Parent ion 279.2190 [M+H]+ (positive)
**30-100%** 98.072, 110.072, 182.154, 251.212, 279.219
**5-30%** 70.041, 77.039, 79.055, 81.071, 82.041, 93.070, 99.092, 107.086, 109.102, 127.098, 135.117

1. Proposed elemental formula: C15H26N4O
2. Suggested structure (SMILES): CCn1nncc1CNC1CCC2(CCOCC2)CC1
3. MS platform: Bruker timsTOF Pro 2
4. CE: stepped 20/40/60 eV
